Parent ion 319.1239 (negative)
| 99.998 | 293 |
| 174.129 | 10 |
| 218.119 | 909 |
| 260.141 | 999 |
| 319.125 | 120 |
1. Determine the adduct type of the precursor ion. [M-H]-
2. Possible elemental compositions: C11H23ClF2N2O4 (-0.8 ppm), C15H20N4O2S (+1.5 ppm), C14H22ClF5 (-5.8 ppm); 49 CHNOPSFCl formulas within 10 ppm
3. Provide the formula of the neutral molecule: C15H20N4O2S
4. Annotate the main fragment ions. 218.119 C13H16NO2-; 99.998 C2H2N3S-
5. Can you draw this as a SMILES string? O=C(CNC(=O)C12CC3CC(CC(C3)C1)C2)Nc1nncs1
6. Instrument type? Bruker timsTOF Pro 2
7. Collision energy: 40 eV
8. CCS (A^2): 182.4
